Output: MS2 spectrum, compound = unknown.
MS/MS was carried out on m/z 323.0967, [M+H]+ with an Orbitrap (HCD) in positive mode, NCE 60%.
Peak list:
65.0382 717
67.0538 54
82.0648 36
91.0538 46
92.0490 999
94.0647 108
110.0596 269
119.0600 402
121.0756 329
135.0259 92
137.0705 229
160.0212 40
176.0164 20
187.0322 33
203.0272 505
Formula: C17H14N4OS
Smiles: c1cccc(-c2csc(NC(=O)c3cc(C4CC4)ncn3)n2)c1
